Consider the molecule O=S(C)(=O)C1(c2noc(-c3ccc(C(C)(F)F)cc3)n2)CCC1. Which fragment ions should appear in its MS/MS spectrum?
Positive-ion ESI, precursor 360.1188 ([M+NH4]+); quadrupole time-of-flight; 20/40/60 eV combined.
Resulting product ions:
mz: 169.0446 h: 55, mz: 208.0476 h: 8, mz: 218.0572 h: 10, mz: 263.0977 h: 100 id: C14H13F2N2O+
Collision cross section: 260.5
